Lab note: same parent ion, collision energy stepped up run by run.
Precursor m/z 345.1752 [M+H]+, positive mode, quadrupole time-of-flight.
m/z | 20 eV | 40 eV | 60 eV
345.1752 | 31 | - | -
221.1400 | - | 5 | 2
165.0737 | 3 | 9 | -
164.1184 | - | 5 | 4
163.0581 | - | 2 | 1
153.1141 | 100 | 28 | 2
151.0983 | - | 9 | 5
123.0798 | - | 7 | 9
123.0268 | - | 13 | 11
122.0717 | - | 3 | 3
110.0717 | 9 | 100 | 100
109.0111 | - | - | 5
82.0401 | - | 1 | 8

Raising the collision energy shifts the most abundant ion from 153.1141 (C7H13N4+) to 110.0717 (C5H8N3+).
Fragments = 153.1141 C7H13N4+; 123.0268 C7H7S+; 110.0717 C5H8N3+
Formula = C18H24N4OS
Name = N,3-dimethyl-2-(phenylsulfanyl)-N-({5H,6H,7H-pyrrolo[2,1-c][1,2,4]triazol-3-yl}methyl)butanamide
Smiles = CC(C)C(Sc1ccccc1)C(=O)N(C)Cc1nnc2n1CCC2
